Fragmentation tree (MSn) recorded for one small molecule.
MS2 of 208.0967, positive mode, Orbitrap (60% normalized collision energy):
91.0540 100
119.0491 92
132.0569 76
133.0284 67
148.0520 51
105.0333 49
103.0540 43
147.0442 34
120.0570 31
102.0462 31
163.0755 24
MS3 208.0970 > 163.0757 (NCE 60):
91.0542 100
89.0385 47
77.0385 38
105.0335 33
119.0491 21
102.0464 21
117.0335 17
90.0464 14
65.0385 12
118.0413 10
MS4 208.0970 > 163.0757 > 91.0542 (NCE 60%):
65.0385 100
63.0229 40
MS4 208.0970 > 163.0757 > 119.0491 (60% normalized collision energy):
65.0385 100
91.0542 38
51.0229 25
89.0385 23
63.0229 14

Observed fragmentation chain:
C11H14NO3+ -(CH3NO)-> C10H11O2+ -(C3H4O2)-> C7H7+
C11H14NO3+ -(CH3NO)-> C10H11O2+ -(C2H4O)-> C8H7O+
Q: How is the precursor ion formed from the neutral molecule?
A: [M+H]+
Q: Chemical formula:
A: C11H13NO3
Q: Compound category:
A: Cinnamic acids and derivatives / Cinnamic acid amides
Q: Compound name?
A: 3,4-Dimethoxycinnamamide
Q: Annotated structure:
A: COc1cc(C=CC(N)=O)ccc1OC
